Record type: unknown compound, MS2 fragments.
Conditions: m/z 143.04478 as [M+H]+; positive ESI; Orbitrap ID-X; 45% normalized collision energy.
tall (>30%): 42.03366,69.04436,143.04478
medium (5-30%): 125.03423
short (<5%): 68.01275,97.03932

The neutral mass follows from [M+H]+ as 143.04478 - 1.0073 = 142.0375 Da.
The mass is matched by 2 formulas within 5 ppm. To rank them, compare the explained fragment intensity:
C5H6N2O3 -2.4 ppm, 100%
C3H8F2N2S -0.9 ppm, 30%
Peak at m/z 125.03423: consistent with C5H5N2O2+ from C5H6N2O3, impossible for C3H8F2N2S.
Most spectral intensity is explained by C5H6N2O3; it sits at -2.4 ppm with RDBE 4.
Breaking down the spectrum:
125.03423 C5H5N2O2+, loss of water (H2O)
97.03932 C4H5N2O+, loss of formic acid (or H2O + CO) (CH2O2)
69.04436 C3H5N2+, loss of C2H2O3
68.01275 C3H2NO+, loss of C2H5NO2
Possible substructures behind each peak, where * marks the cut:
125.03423 *C(=O)c1cn(C)c(=O)[nH]1
97.03932 *c1cn(C)c(=O)[nH]1
The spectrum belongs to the C5H6N2O3 compound Cn1cc(C(=O)O)[nH]c1=O.
